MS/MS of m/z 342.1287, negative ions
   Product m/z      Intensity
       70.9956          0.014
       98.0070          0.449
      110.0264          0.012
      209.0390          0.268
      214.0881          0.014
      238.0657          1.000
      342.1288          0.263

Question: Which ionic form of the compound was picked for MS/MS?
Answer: [M-H]-
Question: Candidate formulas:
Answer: C9H23FN7O2PS (+1.2 ppm), C18H21N3O2S (+1.5 ppm), C11H24ClFN5O2P (+5.7 ppm); 60 CHNOPSFCl formulas within 10 ppm
Question: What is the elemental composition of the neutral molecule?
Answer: C18H21N3O2S
Question: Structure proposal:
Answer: Cc1csc(CNC(=O)C2CC(=O)N(CCc3ccccc3)C2)n1
Question: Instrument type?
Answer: Bruker timsTOF Pro 2
Question: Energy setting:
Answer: 20/40/60 eV combined
Question: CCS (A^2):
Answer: 189.4
